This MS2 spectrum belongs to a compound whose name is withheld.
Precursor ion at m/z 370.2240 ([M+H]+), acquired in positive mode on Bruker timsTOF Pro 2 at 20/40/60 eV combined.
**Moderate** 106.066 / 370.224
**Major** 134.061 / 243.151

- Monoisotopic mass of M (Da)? 369.2165
- Annotated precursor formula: C20H28N5O2+
- Single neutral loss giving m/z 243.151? C5H9N3O
- Suggest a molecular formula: C20H27N5O2
- Structural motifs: amide; tertiary amine; benzene ring; pyrrolidine
- Any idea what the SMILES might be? CC(C)n1c(C2C(C3CC3)CCN2Cc2ccc(C(N)=O)cc2)n[nH]c1=O
